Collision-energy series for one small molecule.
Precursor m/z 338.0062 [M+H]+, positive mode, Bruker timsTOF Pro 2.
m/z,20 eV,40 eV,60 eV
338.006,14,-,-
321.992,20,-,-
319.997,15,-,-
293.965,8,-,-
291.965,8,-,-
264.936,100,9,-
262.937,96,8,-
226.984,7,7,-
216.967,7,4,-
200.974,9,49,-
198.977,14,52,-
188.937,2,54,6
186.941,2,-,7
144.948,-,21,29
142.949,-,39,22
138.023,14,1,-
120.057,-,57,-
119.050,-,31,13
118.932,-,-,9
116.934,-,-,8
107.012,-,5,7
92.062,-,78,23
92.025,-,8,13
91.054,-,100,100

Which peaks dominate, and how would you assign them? 319.997 C11H15BrNO3S+, 262.937 C8H8BrO3S+, 142.949 C5H4Br+, 138.023 C3H8NO3S+, 120.057 C8H8O+, 119.050 C8H7O+, 92.062 C7H8+, 91.054 C7H7+. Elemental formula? C11H16BrNO4S. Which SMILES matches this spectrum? CCOc1cc(S(=O)(=O)NCCCO)ccc1Br. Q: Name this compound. 4-bromo-3-ethoxy-N-(3-hydroxypropyl)benzene-1-sulfonamide.
